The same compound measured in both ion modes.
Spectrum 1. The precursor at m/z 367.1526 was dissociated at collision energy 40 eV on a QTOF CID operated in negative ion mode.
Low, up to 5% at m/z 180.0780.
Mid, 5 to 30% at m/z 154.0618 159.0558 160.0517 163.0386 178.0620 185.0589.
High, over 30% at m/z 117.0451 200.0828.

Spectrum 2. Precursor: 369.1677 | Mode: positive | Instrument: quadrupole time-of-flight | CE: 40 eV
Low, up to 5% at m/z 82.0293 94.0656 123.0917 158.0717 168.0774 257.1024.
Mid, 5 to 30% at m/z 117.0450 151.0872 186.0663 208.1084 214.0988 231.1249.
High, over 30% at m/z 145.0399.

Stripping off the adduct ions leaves 368.1599 from 367.1526 as [M-H]-, 368.1604 from 369.1677 as [M+H]+.
From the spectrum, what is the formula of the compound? C18H20N6O3
What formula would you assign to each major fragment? from the [M+H]+ precursor, 231.1249 C12H15N4O+, 208.1084 C10H14N3O2+, 186.0663 C10H8N3O+, 145.0399 C8H5N2O+, 117.0450 C7H5N2+
Molecular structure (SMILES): c1(=O)n(C)c(N2CCC(NC(=O)c3ccn4nccc4c3)C2)cc(=O)n1C
